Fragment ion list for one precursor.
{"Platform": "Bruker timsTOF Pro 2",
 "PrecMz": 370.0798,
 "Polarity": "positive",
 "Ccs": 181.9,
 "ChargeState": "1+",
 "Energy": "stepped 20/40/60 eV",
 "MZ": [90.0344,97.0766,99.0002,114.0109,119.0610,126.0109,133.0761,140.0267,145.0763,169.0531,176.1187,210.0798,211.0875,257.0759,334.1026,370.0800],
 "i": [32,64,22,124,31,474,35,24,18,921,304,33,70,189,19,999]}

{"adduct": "[M+H]+", "formula": "C16H17ClFN3O2S", "smiles": "O=S(=O)(c1ccccc1F)N1CCN(Cc2ccncc2Cl)CC1", "name": "1-[(3-chloropyridin-4-yl)methyl]-4-(2-fluorobenzenesulfonyl)piperazine"}
